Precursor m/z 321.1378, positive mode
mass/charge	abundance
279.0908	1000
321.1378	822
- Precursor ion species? [M+H]+
- exact_mass_neutral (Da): 320.1307
- Give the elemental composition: C15H20N4O2S
- Determine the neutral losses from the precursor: C3H6 (propene) to 279.0908
- Annotated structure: CCCSc1n[nH]c(=O)nc1Nc1ccccc1OC(C)C
- MS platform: Orbitrap ID-X
- Energy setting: NCE 15
